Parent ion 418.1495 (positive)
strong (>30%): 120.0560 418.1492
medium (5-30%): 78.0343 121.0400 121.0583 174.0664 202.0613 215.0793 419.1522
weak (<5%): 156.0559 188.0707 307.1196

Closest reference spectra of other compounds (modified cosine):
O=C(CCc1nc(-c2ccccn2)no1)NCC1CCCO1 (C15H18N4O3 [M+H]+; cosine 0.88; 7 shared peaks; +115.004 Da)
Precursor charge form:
[M+H]+
Which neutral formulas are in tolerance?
C20H18F3N5O2 (+2.3 ppm), C13H26F2N5O4PS (+2.6 ppm), C12H17F6N9O (-9.1 ppm), C11H28N7O4PS2 (+9.7 ppm), C15H27F3N3O3PS (-9.7 ppm); 157 CHNOPSFCl formulas within 10 ppm
Which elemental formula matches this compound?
C20H18F3N5O2
Suggested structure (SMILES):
O=C(CCc1nc(-c2ccccn2)no1)Nc1cccc2c1CN(CC(F)(F)F)C2
MS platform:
Bruker timsTOF Pro 2
Collision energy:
stepped 20/40/60 eV
CCS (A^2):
180.4
